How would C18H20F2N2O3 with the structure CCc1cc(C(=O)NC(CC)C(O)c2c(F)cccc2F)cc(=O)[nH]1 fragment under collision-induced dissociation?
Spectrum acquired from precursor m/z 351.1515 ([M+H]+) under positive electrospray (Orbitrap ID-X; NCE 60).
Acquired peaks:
# mz,Rel. Int.,Annotation
58.065,8,C3H8N+
79.054,14,
94.065,4,C6H8N+
95.049,3,
104.049,4,C7H6N+
106.065,3,C7H8N+
122.060,8,C7H8NO+
123.068,100,C7H9NO+
127.035,9,C7H5F2+
149.071,3,C8H9N2O+
155.058,11,
167.082,5,C8H11N2O2+
